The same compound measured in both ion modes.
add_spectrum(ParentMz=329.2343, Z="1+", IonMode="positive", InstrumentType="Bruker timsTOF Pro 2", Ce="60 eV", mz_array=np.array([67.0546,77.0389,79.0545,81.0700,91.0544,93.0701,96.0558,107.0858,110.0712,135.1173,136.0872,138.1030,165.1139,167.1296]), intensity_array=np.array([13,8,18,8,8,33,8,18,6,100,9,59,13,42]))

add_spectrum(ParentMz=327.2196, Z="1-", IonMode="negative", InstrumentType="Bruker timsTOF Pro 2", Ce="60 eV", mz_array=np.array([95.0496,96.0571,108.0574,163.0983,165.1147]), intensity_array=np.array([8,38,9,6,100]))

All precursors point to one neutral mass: 328.2270 from 329.2343 as [M+H]+; 328.2269 from 327.2196 as [M-H]-.
Formula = C19H28N4O
Fragments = from the [M+H]+ precursor, 167.1296 C8H15N4+; 138.1030 C7H12N3+; 135.1173 C10H15+; 107.0858 C8H11+; 93.0701 C7H9+
Smiles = Cc1nc(C2CCCN(C(=O)C3C4CC5CC(C4)CC3C5)C2)n[nH]1
